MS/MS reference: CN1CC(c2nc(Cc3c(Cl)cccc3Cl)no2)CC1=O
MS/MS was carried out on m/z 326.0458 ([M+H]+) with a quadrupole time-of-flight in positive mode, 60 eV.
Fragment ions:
S, > 30 % | 123.000 [C7H4Cl+] 158.977 [C7H5Cl2+]
M, 5–30 % | 89.039 [C7H5+] 98.061 [C5H8NO+] 99.000 124.007 [C7H5Cl+] 132.961
CCS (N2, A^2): 192.0
